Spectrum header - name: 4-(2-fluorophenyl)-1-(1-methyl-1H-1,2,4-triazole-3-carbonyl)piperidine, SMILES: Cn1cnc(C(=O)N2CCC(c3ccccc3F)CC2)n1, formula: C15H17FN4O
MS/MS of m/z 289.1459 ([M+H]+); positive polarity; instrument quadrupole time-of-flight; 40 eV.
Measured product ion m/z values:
83.0250;0.05  109.0459;0.05(C7H6F+)  110.0357;1.00(C4H4N3O+)  135.0613;0.06(C9H8F+)  163.0926;0.04(C11H12F+)  289.1469;0.07(C15H18FN4O+)
